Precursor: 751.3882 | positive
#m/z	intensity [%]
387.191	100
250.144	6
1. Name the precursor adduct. [2M+Na]+
2. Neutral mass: 364.1998
3. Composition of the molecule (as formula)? C19H28N2O5
4. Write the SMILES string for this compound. O=C(CN1CC(O)CC1CO)NC(c1ccc2c(c1)OCCO2)C(C)C
5. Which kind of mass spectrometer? Bruker timsTOF Pro 2
6. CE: 20/40/60 eV combined
7. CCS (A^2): 264.3
